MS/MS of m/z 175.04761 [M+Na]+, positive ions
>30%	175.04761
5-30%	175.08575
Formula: C7H8N2O2
Precursor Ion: C7H8N2NaO2+
Rdbe: 5
Instrument: Orbitrap ID-X
Collision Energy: 15% (normalized)
